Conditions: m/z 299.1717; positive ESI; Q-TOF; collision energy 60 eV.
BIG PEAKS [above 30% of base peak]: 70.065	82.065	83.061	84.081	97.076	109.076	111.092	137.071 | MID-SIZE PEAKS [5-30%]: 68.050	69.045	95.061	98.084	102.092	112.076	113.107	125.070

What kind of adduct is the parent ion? [M+H]+. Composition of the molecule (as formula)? C13H22N4O4. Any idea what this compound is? 3-{2-[4-(2-methoxyethyl)-3-methylpiperazin-1-yl]-2-oxoethyl}-5-methyl-2,3-dihydro-1,3,4-oxadiazol-2-one. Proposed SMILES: COCCN1CCN(C(=O)Cn2nc(C)oc2=O)CC1C.
